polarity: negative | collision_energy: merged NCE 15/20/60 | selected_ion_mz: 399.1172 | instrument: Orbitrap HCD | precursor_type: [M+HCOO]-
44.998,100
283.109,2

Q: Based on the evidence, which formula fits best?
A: C17H17F3N2O3
Q: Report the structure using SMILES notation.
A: O=C(c1ccc(-c2cnco2)cc1)N1CCCC(O)(C(F)(F)F)CC1
